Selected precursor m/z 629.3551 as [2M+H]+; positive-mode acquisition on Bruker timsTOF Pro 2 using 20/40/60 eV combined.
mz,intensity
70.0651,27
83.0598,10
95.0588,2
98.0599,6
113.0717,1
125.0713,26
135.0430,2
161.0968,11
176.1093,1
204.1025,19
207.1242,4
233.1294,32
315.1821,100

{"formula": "C17H22N4O2", "fragments": "315.1821 C17H23N4O2+; 233.1294 C13H17N2O2+; 204.1025 C12H14NO2+; 161.0968 C11H13O+; 125.0713 C6H9N2O+; 98.0599 C5H8NO+; 83.0598 C4H7N2+; 70.0651 C4H8N+", "groups": "methoxy, urea, benzene ring, pyrrolidine, pyrazole", "name": "2-(4-methoxyphenyl)-N-[(3-methyl-1H-pyrazol-4-yl)methyl]pyrrolidine-1-carboxamide", "smiles": "COc1ccc(C2CCCN2C(=O)NCc2c[nH]nc2C)cc1"}
